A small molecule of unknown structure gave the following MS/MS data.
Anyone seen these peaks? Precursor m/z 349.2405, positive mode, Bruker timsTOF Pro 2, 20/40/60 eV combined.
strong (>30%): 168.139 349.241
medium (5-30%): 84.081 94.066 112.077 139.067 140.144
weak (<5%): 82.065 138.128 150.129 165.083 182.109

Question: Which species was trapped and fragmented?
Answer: [M+H]+
Question: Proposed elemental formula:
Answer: C19H29FN4O
Question: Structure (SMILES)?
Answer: CC(C)CN1CCC(C(=O)N2CCN(c3ccc(F)cn3)CC2)CC1
Question: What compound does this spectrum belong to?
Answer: 1-(5-fluoropyridin-2-yl)-4-[1-(2-methylpropyl)piperidine-4-carbonyl]piperazine
